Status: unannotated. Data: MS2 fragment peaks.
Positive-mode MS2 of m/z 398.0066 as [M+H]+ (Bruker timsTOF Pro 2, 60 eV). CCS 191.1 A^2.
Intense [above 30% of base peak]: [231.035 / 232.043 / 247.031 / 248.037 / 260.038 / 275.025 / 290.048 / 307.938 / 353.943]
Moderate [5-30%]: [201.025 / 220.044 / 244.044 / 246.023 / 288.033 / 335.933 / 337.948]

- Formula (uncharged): C16H16BrNO4S
- In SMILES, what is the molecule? CCOc1c(Br)cc(C=Cc2ncc(C(=O)OC)s2)cc1OC
